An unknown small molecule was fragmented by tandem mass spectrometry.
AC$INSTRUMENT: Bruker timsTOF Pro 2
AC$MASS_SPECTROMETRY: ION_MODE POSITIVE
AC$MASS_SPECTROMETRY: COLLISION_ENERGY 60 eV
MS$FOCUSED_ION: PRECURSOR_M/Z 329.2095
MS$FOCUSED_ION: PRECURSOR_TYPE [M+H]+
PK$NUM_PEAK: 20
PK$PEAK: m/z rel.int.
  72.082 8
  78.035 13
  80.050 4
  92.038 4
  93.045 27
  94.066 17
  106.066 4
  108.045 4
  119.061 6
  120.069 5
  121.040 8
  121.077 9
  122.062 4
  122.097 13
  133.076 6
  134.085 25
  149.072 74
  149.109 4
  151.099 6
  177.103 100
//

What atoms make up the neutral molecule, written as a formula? C17H24N6O. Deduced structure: CCc1nnc2n1CCN(C(=O)c1ccc(N(CC)CC)nc1)C2.
